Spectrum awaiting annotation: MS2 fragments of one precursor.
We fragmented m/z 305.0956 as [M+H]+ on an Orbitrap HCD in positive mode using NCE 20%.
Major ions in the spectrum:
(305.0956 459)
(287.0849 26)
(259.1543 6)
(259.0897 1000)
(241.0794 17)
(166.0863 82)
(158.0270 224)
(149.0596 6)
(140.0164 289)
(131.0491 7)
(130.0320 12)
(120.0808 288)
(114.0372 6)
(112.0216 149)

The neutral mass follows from [M+H]+ as 305.0956 - 1.0073 = 304.0883 Da.
Within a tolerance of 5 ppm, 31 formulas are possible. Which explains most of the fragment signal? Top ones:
C7H18ClFN6O2S -0.4 ppm, 68%
C15H16N2O3S +0.5 ppm, 100%
C14H18ClFO4 +1.8 ppm, 50%
C13H18FO5P +2.4 ppm, 50%
m/z 241.0794 -> C14H13N2S+ (from C15H16N2O3S); no match within C7H18ClFN6O2S.
C15H16N2O3S was retained as the molecular formula: +0.5 ppm, RDBE 9, best fragment agreement.
Product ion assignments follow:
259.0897 C14H15N2OS+, loss of formic acid (or H2O + CO) (CH2O2)
166.0863 C9H12NO2+, loss of C6H5NOS
140.0164 C6H6NOS+, loss of C9H11NO2
120.0808 C8H10N+, loss of C7H7NO3S; phenylalanine immonium
112.0216 C5H6NS+, loss of C10H11NO3
Structural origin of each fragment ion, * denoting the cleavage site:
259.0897 *C(Cc1ccccc1)NC(=O)Cc1csc(C)n1
166.0863 *NC(Cc1ccccc1)C(=O)O
140.0164 *C(=O)Cc1csc(C)n1
120.0808 *NC(*)Cc1ccccc1
Solution: EiM08-15093 (C15H16N2O3S), SMILES Cc1nc(CC(=O)NC(Cc2ccccc2)C(=O)O)cs1.
